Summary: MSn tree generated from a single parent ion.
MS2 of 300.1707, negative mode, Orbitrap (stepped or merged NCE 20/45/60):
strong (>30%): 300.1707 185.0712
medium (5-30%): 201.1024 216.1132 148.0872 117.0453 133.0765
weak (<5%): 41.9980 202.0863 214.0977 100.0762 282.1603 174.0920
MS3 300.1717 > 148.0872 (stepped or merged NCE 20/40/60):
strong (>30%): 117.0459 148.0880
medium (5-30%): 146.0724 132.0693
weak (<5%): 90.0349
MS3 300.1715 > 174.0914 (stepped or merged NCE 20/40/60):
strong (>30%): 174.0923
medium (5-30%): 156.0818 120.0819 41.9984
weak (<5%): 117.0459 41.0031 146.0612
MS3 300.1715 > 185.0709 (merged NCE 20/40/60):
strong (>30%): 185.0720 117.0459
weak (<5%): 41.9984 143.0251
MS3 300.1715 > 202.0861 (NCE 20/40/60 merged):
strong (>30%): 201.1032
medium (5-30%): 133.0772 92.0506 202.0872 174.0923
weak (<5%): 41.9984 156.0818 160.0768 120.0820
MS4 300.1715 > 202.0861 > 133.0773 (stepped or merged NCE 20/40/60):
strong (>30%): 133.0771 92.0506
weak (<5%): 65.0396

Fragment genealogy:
C17H22N3O2- -(C9H12O2)-> C8H10N3-
C17H22N3O2- -(C6H10N2O)-> C11H12NO-
C17H22N3O2- -(C6H13NO)-> C11H9N2O-
{"adduct": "[M-H]-", "formula": "C17H23N3O2", "smiles": "c1(C(C)=NNC(=O)CCCC)cccc(NC(=O)C2CC2)c1"}
